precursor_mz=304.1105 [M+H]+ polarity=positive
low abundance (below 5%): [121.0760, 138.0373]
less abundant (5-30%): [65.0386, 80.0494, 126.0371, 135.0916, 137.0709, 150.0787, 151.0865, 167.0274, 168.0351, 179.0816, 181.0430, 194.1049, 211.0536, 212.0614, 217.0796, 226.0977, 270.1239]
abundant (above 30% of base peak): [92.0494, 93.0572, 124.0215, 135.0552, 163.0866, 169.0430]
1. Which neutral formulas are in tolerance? C12H15F2N3O4 (+0.5 ppm), C10H17F4N3OS (+1.2 ppm), C15H17N3O2S (-3.0 ppm), C7H19ClFN7OS (-4.0 ppm); 22 CHNOPSFCl formulas within 5 ppm
2. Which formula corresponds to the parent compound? C15H17N3O2S
3. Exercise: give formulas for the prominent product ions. 169.0430 C7H9N2OS+; 93.0572 C6H7N+; 92.0494 C6H6N+
4. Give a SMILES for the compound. C1CCc2c(SCc3ccncc3)nc(=O)n(CCO)c21
5. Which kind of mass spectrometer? Orbitrap ID-X
6. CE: NCE 60
